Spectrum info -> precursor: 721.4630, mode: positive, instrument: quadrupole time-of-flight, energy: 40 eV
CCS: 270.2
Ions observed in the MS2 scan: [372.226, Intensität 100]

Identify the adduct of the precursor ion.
[2M+Na]+
Composition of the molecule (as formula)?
C19H31N3O3
